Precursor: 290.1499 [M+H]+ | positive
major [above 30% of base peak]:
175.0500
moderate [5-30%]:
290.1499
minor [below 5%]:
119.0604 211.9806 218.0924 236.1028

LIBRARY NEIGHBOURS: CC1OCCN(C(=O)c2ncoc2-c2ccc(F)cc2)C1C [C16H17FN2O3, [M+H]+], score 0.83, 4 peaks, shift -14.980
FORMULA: C15H19N3O3
SMILES: CC1CCOCCN1C(=O)c1ccc(-c2cnn(C)c2)o1
INSTRUMENT: Orbitrap ID-X
COLLISION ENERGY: NCE 20%
